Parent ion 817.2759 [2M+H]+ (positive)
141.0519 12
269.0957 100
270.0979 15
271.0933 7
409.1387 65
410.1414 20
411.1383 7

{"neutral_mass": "408.1319", "formula": "C20H22F2N2O3S", "name": "N-[1-(3,4-difluorophenyl)ethyl]-2-methyl-5-(pyrrolidine-1-sulfonyl)benzamide", "smiles": "c1(C)ccc(S(=O)(=O)N2CCCC2)cc1C(=O)NC(C)c1ccc(F)c(F)c1", "instrument": "Bruker timsTOF Pro 2", "collision_energy": "40 eV", "ccs": "275.5"}
